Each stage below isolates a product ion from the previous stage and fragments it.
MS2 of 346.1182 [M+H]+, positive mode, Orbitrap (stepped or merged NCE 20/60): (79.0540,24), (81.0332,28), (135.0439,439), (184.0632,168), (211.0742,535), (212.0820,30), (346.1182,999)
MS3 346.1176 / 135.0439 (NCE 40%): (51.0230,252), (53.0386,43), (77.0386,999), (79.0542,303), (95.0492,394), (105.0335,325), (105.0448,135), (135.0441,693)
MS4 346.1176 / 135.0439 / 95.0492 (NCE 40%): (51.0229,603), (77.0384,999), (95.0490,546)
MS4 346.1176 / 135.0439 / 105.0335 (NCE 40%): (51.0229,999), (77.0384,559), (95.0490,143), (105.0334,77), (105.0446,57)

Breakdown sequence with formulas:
C20H16N3O3+, minus C12H9N3O gives C8H7O2+, minus C2O gives C6H7O+
C20H16N3O3+, minus C12H9N3O gives C8H7O2+, minus CH2O gives C7H5O+
Q: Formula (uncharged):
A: C20H15N3O3
Q: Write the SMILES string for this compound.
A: c1cnc2nc(-c3ccc(NCc4ccc5c(c4)OCO5)cc3)oc2c1
